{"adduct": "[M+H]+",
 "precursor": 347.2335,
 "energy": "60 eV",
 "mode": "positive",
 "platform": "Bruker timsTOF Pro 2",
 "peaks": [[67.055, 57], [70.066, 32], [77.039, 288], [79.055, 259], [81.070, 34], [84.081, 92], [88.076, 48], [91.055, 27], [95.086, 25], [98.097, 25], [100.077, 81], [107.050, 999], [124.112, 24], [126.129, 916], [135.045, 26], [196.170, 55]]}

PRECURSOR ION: C20H31N2O3+
DIAGNOSTIC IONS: 100.077 = methylene-morpholinium; 91.055 = benzyl/tropylium; 84.081 = tetrahydropyridinium (piperidine type); 77.039 = phenyl
FORMULA: C20H30N2O3
RDBE: 7
GROUPS: amide; phenol; tertiary amine; benzene ring; piperidine; morpholine
SMILES: c1ccc(O)c(CC(=O)N2CCC(CCCN3CCOCC3)CC2)c1
